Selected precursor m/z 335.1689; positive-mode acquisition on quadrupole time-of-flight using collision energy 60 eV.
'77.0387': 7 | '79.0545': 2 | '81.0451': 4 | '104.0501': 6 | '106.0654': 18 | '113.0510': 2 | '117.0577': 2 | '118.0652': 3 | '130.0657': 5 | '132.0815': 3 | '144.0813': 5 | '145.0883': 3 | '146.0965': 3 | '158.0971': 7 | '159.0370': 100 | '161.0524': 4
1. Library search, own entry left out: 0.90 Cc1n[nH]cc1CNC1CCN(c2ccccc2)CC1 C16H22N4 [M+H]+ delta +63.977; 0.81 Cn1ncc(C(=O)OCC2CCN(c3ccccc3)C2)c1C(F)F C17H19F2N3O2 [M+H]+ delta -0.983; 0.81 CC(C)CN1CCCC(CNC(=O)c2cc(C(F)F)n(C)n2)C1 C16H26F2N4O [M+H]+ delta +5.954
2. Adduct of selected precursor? [M+H]+
3. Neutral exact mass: 334.1605
4. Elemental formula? C17H20F2N4O
5. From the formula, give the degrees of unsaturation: 9
6. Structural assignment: Cn1nc(C(=O)NCC2CCN(c3ccccc3)C2)cc1C(F)F
